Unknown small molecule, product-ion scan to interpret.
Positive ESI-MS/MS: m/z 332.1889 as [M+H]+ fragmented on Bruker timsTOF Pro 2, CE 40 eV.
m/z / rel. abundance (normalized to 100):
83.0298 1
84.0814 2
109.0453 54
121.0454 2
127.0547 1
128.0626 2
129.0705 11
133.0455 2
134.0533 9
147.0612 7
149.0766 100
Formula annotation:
C17H22FN5O
Can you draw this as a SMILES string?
CC(C)c1nnnn1CC(=O)N(C)C(c1ccc(F)cc1)C1CC1
